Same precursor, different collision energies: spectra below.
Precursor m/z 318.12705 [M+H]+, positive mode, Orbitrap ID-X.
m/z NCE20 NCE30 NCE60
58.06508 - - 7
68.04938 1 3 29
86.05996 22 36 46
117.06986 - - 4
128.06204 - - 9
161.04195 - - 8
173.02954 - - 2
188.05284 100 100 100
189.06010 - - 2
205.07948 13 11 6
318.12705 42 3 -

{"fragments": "205.07948 C11H13N2S+, 188.05284 C11H10NS+, 86.05996 C4H8NO+, 68.04938 C4H6N+", "formula": "C16H19N3O2S", "smiles": "Cc1ncsc1-c1ccc(CNC(=O)C2CC(O)CN2)cc1", "name": "(2S,4R)-4-hydroxy-N-(4-(4-methylthiazol-5-yl)benzyl)pyrrolidine-2-carboxamide"}
